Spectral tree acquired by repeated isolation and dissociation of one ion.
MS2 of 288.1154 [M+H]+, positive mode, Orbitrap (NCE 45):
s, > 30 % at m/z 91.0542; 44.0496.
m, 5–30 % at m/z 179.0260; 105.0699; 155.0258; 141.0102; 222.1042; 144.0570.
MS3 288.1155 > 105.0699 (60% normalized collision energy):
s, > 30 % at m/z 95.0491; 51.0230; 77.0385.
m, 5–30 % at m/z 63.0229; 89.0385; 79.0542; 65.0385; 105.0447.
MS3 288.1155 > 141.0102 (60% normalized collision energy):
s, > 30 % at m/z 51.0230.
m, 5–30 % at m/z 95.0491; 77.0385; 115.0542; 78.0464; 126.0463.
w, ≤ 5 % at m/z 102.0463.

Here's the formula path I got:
C17H19ClNO+ -(C9H10ClNO)-> C8H9+
C17H19ClNO+ -(C10H13N)-> C7H6ClO+
formula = C17H18ClNO
class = Benzazepines
name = UNII-UGT5535REQ
smiles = Oc1cc2c(cc1Cl)CCN(C)CC2c1ccccc1
